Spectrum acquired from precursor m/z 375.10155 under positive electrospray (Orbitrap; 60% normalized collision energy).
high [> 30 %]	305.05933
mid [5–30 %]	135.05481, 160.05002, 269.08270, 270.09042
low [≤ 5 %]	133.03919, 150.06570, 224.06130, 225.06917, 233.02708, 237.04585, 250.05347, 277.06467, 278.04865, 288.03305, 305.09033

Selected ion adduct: [M+H]+
Write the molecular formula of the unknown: C18H16ClFN4O2
Assign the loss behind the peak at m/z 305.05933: CH7FO2
Q: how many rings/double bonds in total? 12
Key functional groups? aniline nitrogen; benzene ring; pyrimidine; aryl fluoride; aryl chloride
SMILES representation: Nc1cc2c(Nc3ccc(F)c(Cl)c3)ncnc2cc1OC1CCOC1
